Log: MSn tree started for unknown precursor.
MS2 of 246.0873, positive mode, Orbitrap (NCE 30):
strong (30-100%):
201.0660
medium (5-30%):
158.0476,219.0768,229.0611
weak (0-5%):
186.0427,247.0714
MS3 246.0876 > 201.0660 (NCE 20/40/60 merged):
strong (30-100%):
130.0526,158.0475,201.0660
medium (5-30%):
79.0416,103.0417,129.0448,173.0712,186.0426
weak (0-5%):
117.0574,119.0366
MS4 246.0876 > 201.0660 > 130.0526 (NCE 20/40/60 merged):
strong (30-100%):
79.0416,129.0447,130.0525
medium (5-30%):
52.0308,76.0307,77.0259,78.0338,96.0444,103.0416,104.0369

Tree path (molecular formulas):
C12H12N3O3+ -(CH3NO)-> C11H9N2O2+
Question: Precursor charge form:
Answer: [M+H]+
Question: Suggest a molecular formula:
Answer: C12H11N3O3
Question: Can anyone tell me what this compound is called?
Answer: Dipyrimicin B
Question: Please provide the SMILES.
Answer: NC(=O)c1cc(OC)c(O)c(-c2ccccn2)n1
